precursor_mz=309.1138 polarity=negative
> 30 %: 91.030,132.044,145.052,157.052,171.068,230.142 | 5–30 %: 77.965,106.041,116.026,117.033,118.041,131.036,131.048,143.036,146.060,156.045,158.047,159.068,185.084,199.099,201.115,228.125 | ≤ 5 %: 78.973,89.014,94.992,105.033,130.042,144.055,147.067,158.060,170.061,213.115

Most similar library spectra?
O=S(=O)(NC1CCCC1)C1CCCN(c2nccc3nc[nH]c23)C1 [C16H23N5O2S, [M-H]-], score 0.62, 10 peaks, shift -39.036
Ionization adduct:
[M-H]-
State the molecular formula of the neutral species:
C12H18N6O2S
Q: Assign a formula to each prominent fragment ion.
230.142 C12H16N5-, 171.068 C9H7N4-, 157.052 C8H5N4-
Annotation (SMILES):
NS(=O)(=O)NCC1CCCN(c2ncnc3[nH]ccc23)C1
Instrument:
Bruker timsTOF Pro 2
Which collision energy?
60 eV
Collision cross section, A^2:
161.9
